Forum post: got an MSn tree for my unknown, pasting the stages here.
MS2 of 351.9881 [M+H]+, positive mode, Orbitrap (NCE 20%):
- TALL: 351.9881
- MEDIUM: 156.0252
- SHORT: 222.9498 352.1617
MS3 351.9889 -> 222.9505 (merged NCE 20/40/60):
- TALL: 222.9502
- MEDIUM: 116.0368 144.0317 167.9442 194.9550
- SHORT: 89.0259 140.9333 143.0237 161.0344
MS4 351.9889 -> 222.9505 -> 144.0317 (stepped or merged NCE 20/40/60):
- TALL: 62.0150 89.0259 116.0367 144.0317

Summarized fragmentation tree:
C14H9BrF2N3O+ -(C6H5F2N)-> C8H4BrN2O+ -(Br)-> C8H4N2O+
- Neutral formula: C14H8BrF2N3O
- Structure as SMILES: Nc1ccc(F)c(C(=O)c2c[nH]c3ncc(Br)cc23)c1F
